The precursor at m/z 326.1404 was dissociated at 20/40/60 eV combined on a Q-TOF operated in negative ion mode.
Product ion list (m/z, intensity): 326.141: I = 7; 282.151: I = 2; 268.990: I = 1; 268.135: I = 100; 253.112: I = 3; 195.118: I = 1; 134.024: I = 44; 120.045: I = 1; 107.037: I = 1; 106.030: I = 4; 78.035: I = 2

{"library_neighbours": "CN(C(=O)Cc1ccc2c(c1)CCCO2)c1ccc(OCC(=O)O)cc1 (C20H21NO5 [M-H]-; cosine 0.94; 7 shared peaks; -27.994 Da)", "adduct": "[M-H]-", "candidate_formulas": "C12H18F5N5 (-1.7 ppm), C19H21NO4 (+1.9 ppm), C9H19F2N7O4 (+3.1 ppm), C11H25N3O6S (+3.9 ppm); 38 CHNOPSFCl formulas within 10 ppm", "formula": "C19H21NO4", "smiles": "Cc1cc(C)cc(CC(=O)N(C)c2ccc(OCC(=O)O)cc2)c1"}
